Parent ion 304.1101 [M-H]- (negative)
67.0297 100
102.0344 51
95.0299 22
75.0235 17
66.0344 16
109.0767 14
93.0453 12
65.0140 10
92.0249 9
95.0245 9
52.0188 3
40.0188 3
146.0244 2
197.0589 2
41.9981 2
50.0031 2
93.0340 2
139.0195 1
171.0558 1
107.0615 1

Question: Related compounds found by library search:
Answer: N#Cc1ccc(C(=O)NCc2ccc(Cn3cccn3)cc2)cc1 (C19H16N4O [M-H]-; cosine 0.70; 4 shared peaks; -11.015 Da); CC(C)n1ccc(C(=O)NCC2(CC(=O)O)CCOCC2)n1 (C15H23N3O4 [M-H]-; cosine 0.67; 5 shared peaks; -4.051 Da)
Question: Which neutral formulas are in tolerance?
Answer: C15H16FN3O3 (-0.6 ppm), C11H15N9S (+0.9 ppm), C10H16F5N3O2 (+3.6 ppm); 19 CHNOPSFCl formulas within 5 ppm
Question: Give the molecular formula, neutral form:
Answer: C15H16FN3O3
Question: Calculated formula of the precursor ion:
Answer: C15H15FN3O3-
Question: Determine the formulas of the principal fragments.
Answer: 102.0344 C7H4N-, 95.0299 C6H4F-, 67.0297 C3H3N2-
Question: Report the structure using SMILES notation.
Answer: CC(C)n1ccc(C(=O)NC(C(=O)O)c2ccccc2F)n1
Question: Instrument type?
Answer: Orbitrap ID-X
Question: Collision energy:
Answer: 60% (normalized)
